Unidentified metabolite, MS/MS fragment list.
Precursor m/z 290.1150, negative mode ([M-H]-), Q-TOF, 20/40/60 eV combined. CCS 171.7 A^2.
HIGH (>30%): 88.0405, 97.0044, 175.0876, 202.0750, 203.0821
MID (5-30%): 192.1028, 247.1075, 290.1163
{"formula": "C14H17N3O4", "smiles": "n1c(COC)oc(=O)n1CC(=O)NCc1ccccc1C", "name": "2-[5-(methoxymethyl)-2-oxo-2,3-dihydro-1,3,4-oxadiazol-3-yl]-N-[(2-methylphenyl)methyl]acetamide"}
